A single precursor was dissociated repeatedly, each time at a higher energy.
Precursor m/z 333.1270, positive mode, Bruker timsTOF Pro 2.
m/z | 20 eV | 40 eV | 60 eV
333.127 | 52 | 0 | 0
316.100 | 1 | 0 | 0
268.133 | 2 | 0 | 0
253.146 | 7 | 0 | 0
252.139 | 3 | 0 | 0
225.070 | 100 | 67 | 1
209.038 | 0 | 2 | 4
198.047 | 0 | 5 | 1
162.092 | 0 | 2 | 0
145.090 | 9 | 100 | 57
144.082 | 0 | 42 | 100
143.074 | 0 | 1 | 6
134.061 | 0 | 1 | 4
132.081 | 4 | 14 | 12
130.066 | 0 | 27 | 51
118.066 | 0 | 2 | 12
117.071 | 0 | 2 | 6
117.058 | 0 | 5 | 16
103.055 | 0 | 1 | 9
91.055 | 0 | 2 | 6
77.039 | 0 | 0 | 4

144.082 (C10H10N+) becomes the base peak at high energy, while 225.070 (C10H13N2O2S+) holds that role at low energy.
Question: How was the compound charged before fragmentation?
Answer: [M+H]+
Question: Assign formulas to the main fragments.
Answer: 225.070 C10H13N2O2S+, 145.090 C10H11N+, 144.082 C10H10N+, 132.081 C9H10N+, 130.066 C9H8N+, 118.066 C8H8N+, 117.058 C8H7N+
Question: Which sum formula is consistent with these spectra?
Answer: C17H20N2O3S
Question: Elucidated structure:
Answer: Cc1ccccc1OCCN1CCc2cc(S(N)(=O)=O)ccc21
